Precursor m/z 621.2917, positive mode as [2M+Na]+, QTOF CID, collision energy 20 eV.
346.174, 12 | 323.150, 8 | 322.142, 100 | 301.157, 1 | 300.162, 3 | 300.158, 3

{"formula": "C18H21NO3", "fragments": "322.142 C18H21NNaO3+"}
